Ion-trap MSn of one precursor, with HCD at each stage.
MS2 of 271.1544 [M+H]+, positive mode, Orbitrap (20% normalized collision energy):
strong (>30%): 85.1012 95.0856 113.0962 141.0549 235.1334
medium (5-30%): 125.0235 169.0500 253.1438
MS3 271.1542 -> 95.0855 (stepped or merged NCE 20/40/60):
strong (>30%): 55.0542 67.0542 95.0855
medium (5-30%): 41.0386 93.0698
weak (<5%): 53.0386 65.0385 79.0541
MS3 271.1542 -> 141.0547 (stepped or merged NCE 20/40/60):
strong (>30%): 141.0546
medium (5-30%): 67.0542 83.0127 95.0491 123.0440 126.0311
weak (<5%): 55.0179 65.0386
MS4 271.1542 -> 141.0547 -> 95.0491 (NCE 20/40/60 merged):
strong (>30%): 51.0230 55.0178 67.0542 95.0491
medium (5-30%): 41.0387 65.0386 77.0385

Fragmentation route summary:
C14H23O5+ -(C7H12O5)-> C7H11+
C14H23O5+ -(C7H14O2)-> C7H9O3+ -(CH2O2)-> C6H7O+
Elemental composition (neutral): C14H22O5. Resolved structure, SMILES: Cc1c(O)cc(CC(O)C(C)C(O)C(C)C)oc1=O.
